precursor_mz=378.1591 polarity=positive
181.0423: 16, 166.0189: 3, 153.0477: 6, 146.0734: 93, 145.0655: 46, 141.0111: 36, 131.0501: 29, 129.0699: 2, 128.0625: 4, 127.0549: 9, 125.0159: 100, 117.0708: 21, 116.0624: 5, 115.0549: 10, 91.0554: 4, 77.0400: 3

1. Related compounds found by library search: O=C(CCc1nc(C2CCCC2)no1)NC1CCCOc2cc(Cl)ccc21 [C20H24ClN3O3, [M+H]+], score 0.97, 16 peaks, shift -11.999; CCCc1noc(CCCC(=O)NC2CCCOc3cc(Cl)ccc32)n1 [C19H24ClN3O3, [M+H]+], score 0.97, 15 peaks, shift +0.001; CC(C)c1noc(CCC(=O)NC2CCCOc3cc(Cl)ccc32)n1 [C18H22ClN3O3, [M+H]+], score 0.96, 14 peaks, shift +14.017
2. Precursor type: [M+H]+
3. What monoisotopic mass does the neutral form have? 377.1506
4. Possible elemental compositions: C19H24ClN3O3 (+3.2 ppm), C12H26F3N5OS2 (-3.4 ppm), C14H25Cl2N7O (+5.5 ppm), C12H21ClFN9O2 (+7.3 ppm); 94 CHNOPSFCl formulas within 10 ppm
5. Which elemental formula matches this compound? C19H24ClN3O3
6. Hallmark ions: 125.0159 = chlorobenzyl, 91.0554 = benzyl/tropylium
7. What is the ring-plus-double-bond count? 9
8. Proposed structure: CC(C)(C)c1noc(CCC(=O)NC2CCCOc3cc(Cl)ccc32)n1
9. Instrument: Bruker timsTOF Pro 2
10. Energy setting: 60 eV
11. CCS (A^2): 198.0
